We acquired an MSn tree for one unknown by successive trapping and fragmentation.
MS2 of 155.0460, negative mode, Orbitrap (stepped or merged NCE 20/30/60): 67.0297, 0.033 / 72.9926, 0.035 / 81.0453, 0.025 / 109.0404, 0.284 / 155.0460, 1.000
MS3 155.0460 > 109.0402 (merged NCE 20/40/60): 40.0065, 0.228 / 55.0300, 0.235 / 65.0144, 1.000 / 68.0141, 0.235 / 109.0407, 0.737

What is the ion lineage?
C6H7N2O3- -(CH2O2)-> C5H5N2O-
Adduct	[M-H]-
Formula	C6H8N2O3
Smiles	n1(C)cncc1C(O)C(=O)O
